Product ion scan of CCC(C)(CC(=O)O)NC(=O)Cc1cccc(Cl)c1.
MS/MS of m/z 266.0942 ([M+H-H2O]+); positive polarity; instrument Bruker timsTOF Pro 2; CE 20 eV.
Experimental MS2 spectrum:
MZ | relative abundance
72.081 | 91
97.065 | 1000
170.038 | 69
224.084 | 58
266.094 | 26
